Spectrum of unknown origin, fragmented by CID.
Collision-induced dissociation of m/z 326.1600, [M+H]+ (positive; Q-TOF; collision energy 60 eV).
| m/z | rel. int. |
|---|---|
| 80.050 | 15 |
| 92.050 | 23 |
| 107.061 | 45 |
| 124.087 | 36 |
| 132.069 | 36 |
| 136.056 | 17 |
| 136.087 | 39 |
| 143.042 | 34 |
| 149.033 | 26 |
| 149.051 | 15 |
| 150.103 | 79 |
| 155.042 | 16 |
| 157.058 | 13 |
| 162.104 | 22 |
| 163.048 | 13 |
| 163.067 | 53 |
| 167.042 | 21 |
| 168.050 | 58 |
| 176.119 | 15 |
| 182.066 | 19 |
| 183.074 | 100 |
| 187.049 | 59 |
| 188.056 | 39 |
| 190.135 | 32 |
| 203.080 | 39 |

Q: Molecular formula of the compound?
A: C15H18F3N5
Q: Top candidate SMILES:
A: Cc1cnc(N2CCCC(c3ncc(C(F)(F)F)[nH]3)C2)nc1C
